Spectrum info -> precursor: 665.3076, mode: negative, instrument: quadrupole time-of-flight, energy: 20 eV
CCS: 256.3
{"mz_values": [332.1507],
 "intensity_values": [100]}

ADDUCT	[2M-H]-
FORMULA	C18H23NO5
FRAGMENTS	332.1507 C18H22NO5-
